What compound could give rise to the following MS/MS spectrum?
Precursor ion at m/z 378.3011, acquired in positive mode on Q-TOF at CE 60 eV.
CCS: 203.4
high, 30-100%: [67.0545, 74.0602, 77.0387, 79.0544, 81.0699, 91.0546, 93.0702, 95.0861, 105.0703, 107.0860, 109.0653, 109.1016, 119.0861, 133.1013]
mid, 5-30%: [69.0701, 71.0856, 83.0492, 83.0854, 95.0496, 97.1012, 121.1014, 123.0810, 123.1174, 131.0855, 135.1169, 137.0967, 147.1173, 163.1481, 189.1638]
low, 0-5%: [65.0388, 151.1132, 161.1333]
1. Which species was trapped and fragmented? [M+H]+
2. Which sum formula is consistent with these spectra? C23H39NO3
3. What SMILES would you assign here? CCC(C)(C)C1CCC2(CC1)CC2C(=O)N1CCOC2(CCOCC2)CC1
